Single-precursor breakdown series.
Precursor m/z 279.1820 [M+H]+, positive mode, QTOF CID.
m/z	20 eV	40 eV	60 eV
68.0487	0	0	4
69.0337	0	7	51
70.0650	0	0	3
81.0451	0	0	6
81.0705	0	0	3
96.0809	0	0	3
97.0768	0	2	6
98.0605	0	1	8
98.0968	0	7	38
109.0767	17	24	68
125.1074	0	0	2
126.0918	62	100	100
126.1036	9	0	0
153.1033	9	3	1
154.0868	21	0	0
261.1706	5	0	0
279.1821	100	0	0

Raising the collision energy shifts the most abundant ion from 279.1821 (C14H23N4O2+) to 126.0918 (C7H12NO+).
Elemental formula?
C14H22N4O2
Identify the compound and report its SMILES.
CCC(C(=O)NCCc1nccn1C)N1CCCC1=O
